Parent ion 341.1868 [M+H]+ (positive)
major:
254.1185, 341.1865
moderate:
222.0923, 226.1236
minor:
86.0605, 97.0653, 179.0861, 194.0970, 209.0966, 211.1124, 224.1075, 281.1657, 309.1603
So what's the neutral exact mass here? 340.1787. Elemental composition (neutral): C20H24N2O3. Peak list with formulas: 309.1603 C19H21N2O2+, 281.1657 C18H21N2O+, 254.1185 C16H16NO2+, 226.1236 C15H16NO+, 222.0923 C15H12NO+. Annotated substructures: amide, methoxy, tertiary amine, benzene ring, morpholine. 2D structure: COC(C(=O)Nc1cccc(CN2CCOCC2)c1)c1ccccc1. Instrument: Bruker timsTOF Pro 2. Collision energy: 20 eV. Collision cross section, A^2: 187.2.
